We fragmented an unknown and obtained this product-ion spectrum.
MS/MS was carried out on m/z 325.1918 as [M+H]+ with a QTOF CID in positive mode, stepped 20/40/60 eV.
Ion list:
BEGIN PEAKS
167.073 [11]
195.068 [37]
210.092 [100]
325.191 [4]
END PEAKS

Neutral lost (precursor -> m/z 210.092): C6H13NO. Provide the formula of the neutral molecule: C20H24N2O2. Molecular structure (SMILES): CC(NC(=O)c1ccccc1N(C)c1ccccc1)C1CCCO1.
